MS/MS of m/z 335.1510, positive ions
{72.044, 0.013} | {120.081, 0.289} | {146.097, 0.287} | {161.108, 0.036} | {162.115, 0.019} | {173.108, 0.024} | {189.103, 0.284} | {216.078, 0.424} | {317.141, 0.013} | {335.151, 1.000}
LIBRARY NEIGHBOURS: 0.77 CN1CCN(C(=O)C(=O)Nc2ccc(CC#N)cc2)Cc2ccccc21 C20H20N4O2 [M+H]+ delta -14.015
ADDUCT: [M+H]+
CANDIDATE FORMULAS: C13H23ClF4N2O (+0.7 ppm), C16H19FN4O3 (-1.2 ppm), C19H18N4O2 (+2.2 ppm), C11H22F4N4OS (-4.0 ppm), C10H25Cl2FN6O (-4.1 ppm); 57 CHNOPSFCl formulas within 10 ppm
FORMULA: C19H18N4O2
FRAGMENTS: 216.078 C11H10N3O2+, 189.103 C11H13N2O+, 161.108 C10H13N2+, 146.097 C10H12N+, 120.081 C8H10N+
SMILES: CN1CCN(C(=O)C(=O)Nc2cccc(C#N)c2)Cc2ccccc21
INSTRUMENT: Bruker timsTOF Pro 2
COLLISION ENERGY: 20 eV
CCS: 186.4
